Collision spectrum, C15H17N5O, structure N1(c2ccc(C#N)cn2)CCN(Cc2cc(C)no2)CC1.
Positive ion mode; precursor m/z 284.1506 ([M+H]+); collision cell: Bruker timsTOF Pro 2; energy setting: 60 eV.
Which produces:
medium: 76.0193; 96.0458; 105.0454; 119.0613; 120.0566; 121.0403; 144.0566; 156.0563; 157.0644; 172.0876
strong: 103.0299; 146.0720
